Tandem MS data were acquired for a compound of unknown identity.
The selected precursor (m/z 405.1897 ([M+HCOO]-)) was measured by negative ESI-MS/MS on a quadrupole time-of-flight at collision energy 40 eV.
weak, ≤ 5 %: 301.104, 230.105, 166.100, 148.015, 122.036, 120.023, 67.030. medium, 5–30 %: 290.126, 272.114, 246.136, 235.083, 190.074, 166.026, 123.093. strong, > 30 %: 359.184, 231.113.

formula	C17H24N6O3
groups	amide; morpholine; pyrazole
smiles	CC(C)(C)n1cc(C(=O)Nc2cnn(CC(=O)N3CCOCC3)c2)cn1
